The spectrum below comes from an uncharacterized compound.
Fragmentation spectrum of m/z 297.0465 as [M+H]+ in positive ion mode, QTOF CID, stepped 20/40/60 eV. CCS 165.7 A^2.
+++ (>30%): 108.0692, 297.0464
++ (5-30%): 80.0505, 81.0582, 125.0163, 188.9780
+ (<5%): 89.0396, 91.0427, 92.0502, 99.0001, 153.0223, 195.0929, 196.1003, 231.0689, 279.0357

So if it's [M+H]+, the molecule itself is 297.0465 - 1.0073 = 296.0392 Da.
Mass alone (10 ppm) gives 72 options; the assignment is C13H13ClN2O2S, error +2.0 ppm, RDBE 8.
Fragment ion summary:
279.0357 C13H12ClN2OS+, loss of water (H2O)
188.9780 C7H6ClO2S+, loss of C6H8N2
125.0163 C5H5N2S+, loss of C8H9ClO2
108.0692 C6H8N2+, loss of C7H6ClO2S
80.0505 C5H6N+, loss of C8H8ClNO2S
Everything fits c1c(S(=O)(=O)Nc2cccc(C)n2)ccc(Cl)c1C, a C13H13ClN2O2S molecule.
